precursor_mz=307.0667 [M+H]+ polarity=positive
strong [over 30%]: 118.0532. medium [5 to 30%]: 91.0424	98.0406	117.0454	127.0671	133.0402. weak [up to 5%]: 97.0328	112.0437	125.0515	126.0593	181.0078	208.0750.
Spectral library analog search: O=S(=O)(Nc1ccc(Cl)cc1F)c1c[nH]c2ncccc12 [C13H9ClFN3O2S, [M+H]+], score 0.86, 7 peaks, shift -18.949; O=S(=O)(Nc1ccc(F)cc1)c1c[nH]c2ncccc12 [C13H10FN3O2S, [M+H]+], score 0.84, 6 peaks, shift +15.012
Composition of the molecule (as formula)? C13H11FN4O2S
Calculated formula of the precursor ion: C13H12FN4O2S+
Substructures: sulfonamide; pyridine; aryl fluoride
Resolved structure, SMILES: CN(c1ncccc1F)S(=O)(=O)c1c[nH]c2ncccc12
Instrument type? Bruker timsTOF Pro 2
Collision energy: 40 eV
CCS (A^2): 167.3
